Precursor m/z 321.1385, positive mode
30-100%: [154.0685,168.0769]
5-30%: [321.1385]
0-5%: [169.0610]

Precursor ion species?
[M+H]+
What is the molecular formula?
C15H20N4O2S
What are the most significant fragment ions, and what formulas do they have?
168.0769 C7H10N3O2+, 154.0685 C8H12NS+
Best-matching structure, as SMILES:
Cc1nc(C(=O)NC(C)(C)c2nc(C)c(C)s2)c(=O)[nH]c1C
Which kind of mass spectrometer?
Orbitrap ID-X
Which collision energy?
NCE 15
